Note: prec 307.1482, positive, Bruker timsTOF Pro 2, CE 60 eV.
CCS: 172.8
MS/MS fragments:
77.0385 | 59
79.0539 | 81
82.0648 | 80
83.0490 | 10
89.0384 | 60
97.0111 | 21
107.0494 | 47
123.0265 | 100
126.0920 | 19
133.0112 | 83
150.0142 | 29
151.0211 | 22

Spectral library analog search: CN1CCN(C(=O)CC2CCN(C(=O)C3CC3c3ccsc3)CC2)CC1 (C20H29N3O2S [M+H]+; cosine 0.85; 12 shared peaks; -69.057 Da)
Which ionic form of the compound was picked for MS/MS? [M+H]+
Candidate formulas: C14H16F2N6 (+1.5 ppm), C16H22N2O2S (+2.4 ppm), C9H22F3N4O2P (-7.6 ppm); 32 CHNOPSFCl formulas within 10 ppm
Predicted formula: C16H22N2O2S
What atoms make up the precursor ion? C16H23N2O2S+
Sum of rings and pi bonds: 7
What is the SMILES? CNC(=O)CC1CCN(C(=O)C2CC2c2ccsc2)CC1
Name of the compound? rac-N-methyl-2-{1-[(1R,2R)-2-(thiophen-3-yl)cyclopropanecarbonyl]piperidin-4-yl}acetamide
